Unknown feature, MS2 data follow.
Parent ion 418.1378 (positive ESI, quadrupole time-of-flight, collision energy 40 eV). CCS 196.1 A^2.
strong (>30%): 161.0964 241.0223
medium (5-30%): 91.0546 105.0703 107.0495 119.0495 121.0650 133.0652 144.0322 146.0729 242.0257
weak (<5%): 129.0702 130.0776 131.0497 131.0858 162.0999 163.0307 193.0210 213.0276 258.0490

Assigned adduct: [M+H]+. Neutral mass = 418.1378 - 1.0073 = 417.1305 Da.
175 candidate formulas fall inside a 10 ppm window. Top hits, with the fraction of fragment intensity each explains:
C16H16FN9O4 -1.0 ppm, 100%
C21H18F3N3O3 +1.2 ppm, 100%
C19H15N9O3 +1.8 ppm, 100%
Tie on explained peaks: C21H18F3N3O3 vs C19H15N9O3. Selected C21H18F3N3O3 at +1.2 ppm, RDBE 13.
Explained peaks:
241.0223 C10H4F3N2O2+, loss of C11H15NO
161.0964 C11H13O+, loss of C10H6F3N3O2
144.0322 C8H4N2O+, loss of C13H15F3NO2
121.0650 C8H9O+, loss of C13H10F3N3O2
119.0495 C8H7O+, loss of C13H12F3N3O2
105.0703 C8H9+, loss of C13H10F3N3O3
91.0546 C7H7+, loss of C14H12F3N3O3
Answer: N-{[1-(2-methoxyphenyl)cyclopropyl]methyl}-3-[5-(trifluoromethyl)-1,2,4-oxadiazol-3-yl]benzamide; C21H18F3N3O3; COc1ccccc1C1(CNC(=O)c2cccc(-c3noc(C(F)(F)F)n3)c2)CC1
